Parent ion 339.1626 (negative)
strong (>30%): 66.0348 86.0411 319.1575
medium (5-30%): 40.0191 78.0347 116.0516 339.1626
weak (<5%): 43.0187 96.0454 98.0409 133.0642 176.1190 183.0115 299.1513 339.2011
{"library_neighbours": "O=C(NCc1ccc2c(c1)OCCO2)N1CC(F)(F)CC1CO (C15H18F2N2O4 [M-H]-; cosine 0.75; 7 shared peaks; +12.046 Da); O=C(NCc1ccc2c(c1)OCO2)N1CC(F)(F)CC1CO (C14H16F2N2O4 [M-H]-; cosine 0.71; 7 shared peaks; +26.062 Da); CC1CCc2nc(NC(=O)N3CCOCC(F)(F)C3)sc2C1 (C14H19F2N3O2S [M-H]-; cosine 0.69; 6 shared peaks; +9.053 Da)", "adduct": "[M-H]-", "formula": "C16H22F2N4O2", "fragments": "319.1575 C16H20FN4O2-, 176.1190 C10H14N3-, 116.0516 C5H7FNO-, 96.0454 C5H6NO-, 86.0411 C4H5FN-, 78.0347 C5H4N-, 66.0348 C4H4N-, 40.0191 C2H2N-", "neutral_losses": "FH (hydrogen fluoride) to 319.1575", "groups": "urea, pyridine, piperidine", "smiles": "O=C(Nc1ccc(N2CCCCC2)nc1)N1CCOCC(F)(F)C1", "instrument": "Orbitrap ID-X, MSn scans merged into one pseudo-MS2", "collision_energy": "stepped or merged NCE 15/20/40/60"}
